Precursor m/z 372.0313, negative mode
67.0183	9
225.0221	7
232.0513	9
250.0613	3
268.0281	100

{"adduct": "[M+Cl]-", "formula": "C18H12ClN3O2", "fragments": "268.0281 C14H7ClN3O-, 232.0513 C14H6N3O-, 225.0221 C13H6ClN2-, 67.0183 C4H3O-", "smiles": "O=C(Nc1ccc(Cl)c(-c2nc3ccccc3[nH]2)c1)c1ccco1", "name": "N-[3-(1H-benzimidazol-2-yl)-4-chlorophenyl]-2-furamide", "instrument": "Orbitrap ID-X", "collision_energy": "60% (normalized)"}
